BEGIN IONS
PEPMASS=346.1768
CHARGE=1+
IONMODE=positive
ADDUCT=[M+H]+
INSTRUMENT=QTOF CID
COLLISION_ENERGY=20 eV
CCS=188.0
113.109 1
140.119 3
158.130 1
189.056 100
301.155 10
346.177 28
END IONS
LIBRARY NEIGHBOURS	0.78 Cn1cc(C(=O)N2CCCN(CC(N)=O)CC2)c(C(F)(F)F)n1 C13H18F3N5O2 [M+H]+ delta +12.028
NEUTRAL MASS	345.1689
FORMULA	C18H23N3O4
PRECURSOR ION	C18H24N3O4+
FRAGMENTS	301.155 C17H21N2O3+, 189.056 C11H9O3+
GROUPS	amide, methoxy, tertiary amine, benzene ring, piperazine, furan
SMILES	COc1ccc2oc(C)c(C(=O)N3CCN(C(C)C(N)=O)CC3)c2c1
